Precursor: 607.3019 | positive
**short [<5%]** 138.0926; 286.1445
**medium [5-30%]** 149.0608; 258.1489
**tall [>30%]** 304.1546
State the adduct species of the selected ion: [2M+H]+. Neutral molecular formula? C17H21NO4. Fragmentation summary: 304.1546 C17H22NO4+; 258.1489 C16H20NO2+; 149.0608 C9H9O2+. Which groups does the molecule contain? carboxylic acid; amide; methoxy; benzene ring; pyrrolidine. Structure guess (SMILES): COCc1ccc(C(=O)N2CC3CCCC3(C(=O)O)C2)cc1. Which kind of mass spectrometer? Bruker timsTOF Pro 2. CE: 40 eV. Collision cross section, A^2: 237.8.
